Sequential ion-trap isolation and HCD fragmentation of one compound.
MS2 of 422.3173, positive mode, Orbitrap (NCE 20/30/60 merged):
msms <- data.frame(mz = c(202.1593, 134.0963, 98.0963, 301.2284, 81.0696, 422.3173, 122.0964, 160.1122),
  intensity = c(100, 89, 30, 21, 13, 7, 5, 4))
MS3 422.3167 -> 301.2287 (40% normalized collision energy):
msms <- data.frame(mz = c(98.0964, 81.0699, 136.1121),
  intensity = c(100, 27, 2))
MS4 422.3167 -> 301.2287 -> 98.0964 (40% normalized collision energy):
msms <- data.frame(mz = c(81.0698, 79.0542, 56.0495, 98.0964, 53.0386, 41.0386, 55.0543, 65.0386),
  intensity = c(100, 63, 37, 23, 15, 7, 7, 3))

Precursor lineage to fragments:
C27H40N3O+ -(C8H11N)-> C19H29N2O+ -(C13H17NO)-> C6H12N+
adduct: [M+H]+
formula: C27H39N3O
class: Benzene and substituted derivatives / N-phenylureas
smiles: CC(C)c1cccc(C(C)C)c1NC(=O)NCC1(c2ccc(N(C)C)cc2)CCCC1
name: Nevanimibe
